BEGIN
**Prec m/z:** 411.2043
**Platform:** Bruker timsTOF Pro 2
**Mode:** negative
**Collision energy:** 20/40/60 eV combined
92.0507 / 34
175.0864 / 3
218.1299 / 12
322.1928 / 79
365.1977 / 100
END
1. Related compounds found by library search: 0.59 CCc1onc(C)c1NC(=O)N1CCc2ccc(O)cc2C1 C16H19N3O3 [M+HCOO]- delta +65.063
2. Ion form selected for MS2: [M+HCOO]-
3. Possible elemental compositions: C21H26N4O2 (+1.4 ppm), C18H27FN4O3 (-1.7 ppm), C11H24F2N10O2 (+2.5 ppm), C13H31ClN8S (-5.4 ppm), C17H22N10 (+8.8 ppm); 42 CHNOPSFCl formulas within 10 ppm
4. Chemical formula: C21H26N4O2
5. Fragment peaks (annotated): 365.1977 C21H25N4O2-, 322.1928 C20H24N3O-, 218.1299 C12H16N3O-, 92.0507 C6H6N-
6. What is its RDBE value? 11
7. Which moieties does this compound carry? amide; tertiary amine; urea; benzene ring; pyrrolidine
8. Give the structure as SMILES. NC(=O)Nc1ccc(C(=O)NCC2CCN(CCc3ccccc3)C2)cc1
